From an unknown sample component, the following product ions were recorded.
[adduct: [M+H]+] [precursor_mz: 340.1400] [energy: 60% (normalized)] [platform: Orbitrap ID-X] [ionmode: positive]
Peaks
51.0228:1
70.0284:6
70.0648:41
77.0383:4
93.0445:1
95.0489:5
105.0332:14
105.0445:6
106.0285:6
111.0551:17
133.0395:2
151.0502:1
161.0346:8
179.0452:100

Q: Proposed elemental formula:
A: C17H17N5O3
Q: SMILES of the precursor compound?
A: Cc1nccc(OC2CCN(C(=O)c3cc(-c4ccco4)[nH]n3)C2)n1
